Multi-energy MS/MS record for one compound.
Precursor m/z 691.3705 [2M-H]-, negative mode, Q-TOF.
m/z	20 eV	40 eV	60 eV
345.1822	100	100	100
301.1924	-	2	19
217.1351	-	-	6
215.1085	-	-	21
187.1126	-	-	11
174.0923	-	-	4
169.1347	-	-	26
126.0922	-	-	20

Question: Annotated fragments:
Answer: 345.1822 C19H25N2O4-, 301.1924 C18H25N2O2-, 215.1085 C14H15O2-, 187.1126 C13H15O-, 169.1347 C9H17N2O-, 126.0922 C7H12NO-
Question: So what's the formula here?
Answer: C19H26N2O4
Question: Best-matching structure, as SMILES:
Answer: CC(C)(C)C(=O)N1CCN(C(=O)CCc2ccc(C(=O)O)cc2)CC1
